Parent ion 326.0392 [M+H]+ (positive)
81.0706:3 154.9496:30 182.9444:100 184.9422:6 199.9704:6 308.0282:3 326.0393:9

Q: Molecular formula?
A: C14H16BrNO3
Q: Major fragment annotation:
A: 199.9704 C7H7BrNO+, 182.9444 C7H4BrO+, 154.9496 C6H4Br+
Q: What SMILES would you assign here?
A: O=C(NC1CCC(C(=O)O)CC1)c1ccccc1Br
Q: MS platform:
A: Bruker timsTOF Pro 2
Q: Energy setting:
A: stepped 20/40/60 eV
Q: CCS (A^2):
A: 160.7
